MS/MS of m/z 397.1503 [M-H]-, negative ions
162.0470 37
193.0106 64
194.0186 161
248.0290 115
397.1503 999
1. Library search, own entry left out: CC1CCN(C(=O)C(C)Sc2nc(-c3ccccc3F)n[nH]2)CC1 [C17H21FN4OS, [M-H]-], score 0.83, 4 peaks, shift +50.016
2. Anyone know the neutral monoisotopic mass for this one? 398.1577
3. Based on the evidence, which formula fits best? C21H23FN4OS
4. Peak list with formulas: 194.0186 C8H5FN3S-; 162.0470 C8H5FN3-
5. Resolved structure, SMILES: c1ccccc1CCC(C)NC(=O)C(C)Sc1n[nH]c(-c2ccccc2F)n1
6. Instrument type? Orbitrap ID-X
7. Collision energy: NCE 20%
